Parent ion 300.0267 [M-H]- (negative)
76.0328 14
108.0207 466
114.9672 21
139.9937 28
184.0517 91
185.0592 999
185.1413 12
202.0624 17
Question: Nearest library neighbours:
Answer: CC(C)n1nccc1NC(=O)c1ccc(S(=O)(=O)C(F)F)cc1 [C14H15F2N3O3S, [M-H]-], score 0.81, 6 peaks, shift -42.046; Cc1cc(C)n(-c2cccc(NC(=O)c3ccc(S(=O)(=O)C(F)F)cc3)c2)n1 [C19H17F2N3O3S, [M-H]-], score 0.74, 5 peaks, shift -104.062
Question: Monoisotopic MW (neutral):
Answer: 301.0333
Question: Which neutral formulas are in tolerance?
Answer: C11H9F2N3O3S (+2.4 ppm), C12H2F3N7 (+5.3 ppm), C8H9Cl2N9 (-6.0 ppm), C13H7F4NO3 (-7.4 ppm), C8H13FNO8P (-7.7 ppm); 59 CHNOPSFCl formulas within 10 ppm
Question: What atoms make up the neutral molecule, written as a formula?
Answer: C11H9F2N3O3S
Question: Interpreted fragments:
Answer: 185.0592 C10H7N3O-, 184.0517 C10H6N3O-, 108.0207 C4H2N3O-
Question: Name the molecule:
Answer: 4-difluoromethanesulfonyl-N-(1H-pyrazol-3-yl)benzamide
Question: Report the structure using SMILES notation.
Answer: O=C(Nc1cc[nH]n1)c1ccc(S(=O)(=O)C(F)F)cc1
Question: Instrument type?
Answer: Bruker timsTOF Pro 2
Question: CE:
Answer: 40 eV
Question: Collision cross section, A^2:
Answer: 160.0
